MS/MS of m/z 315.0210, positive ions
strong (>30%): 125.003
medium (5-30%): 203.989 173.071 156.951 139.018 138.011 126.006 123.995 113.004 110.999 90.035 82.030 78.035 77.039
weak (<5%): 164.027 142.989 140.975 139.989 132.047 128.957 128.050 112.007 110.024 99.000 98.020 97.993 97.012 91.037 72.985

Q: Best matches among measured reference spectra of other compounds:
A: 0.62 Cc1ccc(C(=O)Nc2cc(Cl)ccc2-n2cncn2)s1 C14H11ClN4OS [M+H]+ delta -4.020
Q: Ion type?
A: [M+H]+
Q: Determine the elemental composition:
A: C12H11ClN2O4S
Q: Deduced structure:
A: Cc1cc(C(=O)Nc2ccc(Cl)c(S(C)(=O)=O)c2)on1
Q: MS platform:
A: Bruker timsTOF Pro 2
Q: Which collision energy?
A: 60 eV
